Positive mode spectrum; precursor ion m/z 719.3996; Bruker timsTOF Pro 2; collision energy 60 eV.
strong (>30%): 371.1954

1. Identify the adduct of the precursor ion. [2M+Na]+
2. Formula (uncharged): C19H28N2O4
